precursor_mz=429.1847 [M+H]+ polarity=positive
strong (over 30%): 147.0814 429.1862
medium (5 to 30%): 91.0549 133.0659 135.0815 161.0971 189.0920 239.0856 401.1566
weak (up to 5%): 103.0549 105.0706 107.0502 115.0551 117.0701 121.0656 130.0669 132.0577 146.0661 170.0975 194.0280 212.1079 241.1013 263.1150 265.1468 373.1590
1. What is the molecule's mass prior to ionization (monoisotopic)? 428.1770
2. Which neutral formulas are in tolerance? C23H28N2O4S (+1.0 ppm), C16H30F5O5P (+5.4 ppm), C10H28Cl2F2N10O2 (+7.6 ppm); 165 CHNOPSFCl formulas within 10 ppm
3. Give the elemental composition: C23H28N2O4S
4. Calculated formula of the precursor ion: C23H29N2O4S+
5. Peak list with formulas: 147.0814 C10H11O+; 135.0815 C9H11O+; 133.0659 C9H9O+
6. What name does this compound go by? 2-[1-(4-methoxyphenyl)cyclobutanecarbonyl]-N,N-dimethyl-1,2,3,4-tetrahydroisoquinoline-5-sulfonamide
7. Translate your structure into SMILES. COc1ccc(C2(C(=O)N3CCc4c(cccc4S(=O)(=O)N(C)C)C3)CCC2)cc1
8. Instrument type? Bruker timsTOF Pro 2
9. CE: stepped 20/40/60 eV
10. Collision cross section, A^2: 199.1
